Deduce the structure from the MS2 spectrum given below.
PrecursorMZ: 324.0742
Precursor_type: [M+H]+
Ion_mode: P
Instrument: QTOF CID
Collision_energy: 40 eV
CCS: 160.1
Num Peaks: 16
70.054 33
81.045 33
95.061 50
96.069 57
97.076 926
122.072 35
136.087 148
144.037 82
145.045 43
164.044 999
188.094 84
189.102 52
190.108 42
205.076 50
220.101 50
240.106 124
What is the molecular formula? C10H12F3N5O2S
SMILES: Cc1cnn(C)c1S(=O)(=O)Nc1cn(C)nc1C(F)(F)F
